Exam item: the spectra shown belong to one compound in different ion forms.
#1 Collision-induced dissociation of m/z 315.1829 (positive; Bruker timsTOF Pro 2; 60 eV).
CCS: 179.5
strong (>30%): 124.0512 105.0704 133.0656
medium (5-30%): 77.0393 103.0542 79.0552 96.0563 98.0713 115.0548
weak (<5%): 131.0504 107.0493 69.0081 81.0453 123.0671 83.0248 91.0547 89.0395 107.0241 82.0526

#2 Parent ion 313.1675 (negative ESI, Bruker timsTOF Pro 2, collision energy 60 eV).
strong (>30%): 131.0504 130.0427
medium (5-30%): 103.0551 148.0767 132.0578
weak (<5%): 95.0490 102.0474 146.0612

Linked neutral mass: 314.1756 from 315.1829 as [M+H]+, 314.1748 from 313.1675 as [M-H]-
{"formula": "C17H22N4O2", "fragments": "from the [M+H]+ precursor, 133.0656 C9H9O+, 124.0512 C5H6N3O+, 105.0704 C8H9+, 103.0542 C8H7+, 77.0393 C6H5+", "smiles": "Cc1cc(NC(=O)NC2CCc3c(O)cccc32)nn1C(C)C", "name": "1-(4-hydroxy-2,3-dihydro-1H-inden-1-yl)-3-[5-methyl-1-(propan-2-yl)-1H-pyrazol-3-yl]urea"}
